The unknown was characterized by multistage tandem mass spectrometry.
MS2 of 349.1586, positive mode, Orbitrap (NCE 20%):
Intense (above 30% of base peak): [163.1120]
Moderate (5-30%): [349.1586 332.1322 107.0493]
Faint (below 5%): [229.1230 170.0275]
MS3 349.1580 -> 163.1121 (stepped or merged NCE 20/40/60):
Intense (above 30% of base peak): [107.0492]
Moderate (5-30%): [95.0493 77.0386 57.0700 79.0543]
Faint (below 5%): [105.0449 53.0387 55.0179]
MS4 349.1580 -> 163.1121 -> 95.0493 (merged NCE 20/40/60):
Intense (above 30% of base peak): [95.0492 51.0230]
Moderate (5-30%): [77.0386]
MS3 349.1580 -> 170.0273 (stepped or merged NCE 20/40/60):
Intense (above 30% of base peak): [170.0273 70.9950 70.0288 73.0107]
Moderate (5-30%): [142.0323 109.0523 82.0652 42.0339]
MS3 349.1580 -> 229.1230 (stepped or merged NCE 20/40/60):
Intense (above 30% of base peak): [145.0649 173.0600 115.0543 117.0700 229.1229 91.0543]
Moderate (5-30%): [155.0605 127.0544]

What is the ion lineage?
C18H25N2O3S+ -(C7H10N2O2S)-> C11H15O+ -(C5H8)-> C6H7O+
C18H25N2O3S+ -(C11H17NO)-> C7H8NO2S+
C18H25N2O3S+ -(C3H8N2OS)-> C15H17O2+
Adduct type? [M+H]+. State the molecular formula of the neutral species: C18H24N2O3S. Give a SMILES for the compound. CCCCOc1ccc(CCC=C2SC(=O)N(CCN)C2=O)cc1.
